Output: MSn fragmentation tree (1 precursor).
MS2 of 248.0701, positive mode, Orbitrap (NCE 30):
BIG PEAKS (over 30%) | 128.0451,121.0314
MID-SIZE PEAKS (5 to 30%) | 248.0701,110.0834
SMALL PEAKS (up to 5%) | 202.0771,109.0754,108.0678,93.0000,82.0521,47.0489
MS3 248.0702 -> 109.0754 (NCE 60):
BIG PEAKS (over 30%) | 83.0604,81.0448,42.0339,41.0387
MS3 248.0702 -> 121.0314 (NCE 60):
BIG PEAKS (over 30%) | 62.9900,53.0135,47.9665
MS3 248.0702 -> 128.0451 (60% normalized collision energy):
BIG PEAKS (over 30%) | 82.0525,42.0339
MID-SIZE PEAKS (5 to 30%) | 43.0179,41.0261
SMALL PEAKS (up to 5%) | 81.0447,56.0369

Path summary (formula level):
C8H14N3O4S+ -(C2H5NO4S)-> C6H9N2+
C8H14N3O4S+ -(C4H5N3O2)-> C4H9O2S+
C8H14N3O4S+ -(C4H8O2S)-> C4H6N3O2+
So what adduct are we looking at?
[M+H]+
What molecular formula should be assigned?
C8H13N3O4S
Name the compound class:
Azoles / Imidazoles
Connectivity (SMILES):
CCS(=O)(=O)CCn1c([N+](=O)[O-])cnc1C
Which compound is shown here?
tinidazole
